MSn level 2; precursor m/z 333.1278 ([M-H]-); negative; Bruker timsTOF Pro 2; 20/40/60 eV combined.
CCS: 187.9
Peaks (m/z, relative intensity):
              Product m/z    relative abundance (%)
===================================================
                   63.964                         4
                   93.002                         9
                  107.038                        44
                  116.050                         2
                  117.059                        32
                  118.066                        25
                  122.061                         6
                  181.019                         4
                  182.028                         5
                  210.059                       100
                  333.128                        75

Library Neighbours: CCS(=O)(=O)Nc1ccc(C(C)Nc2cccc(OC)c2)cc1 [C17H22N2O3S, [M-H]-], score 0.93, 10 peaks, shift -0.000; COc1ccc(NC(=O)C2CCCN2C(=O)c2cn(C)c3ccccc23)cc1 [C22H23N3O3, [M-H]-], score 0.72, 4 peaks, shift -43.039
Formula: C17H22N2O3S
Precursor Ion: C17H21N2O3S-
Groups: methoxy; aniline nitrogen; sulfonamide; benzene ring
Smiles: CCS(=O)(=O)Nc1ccc(C(C)Nc2ccccc2OC)cc1
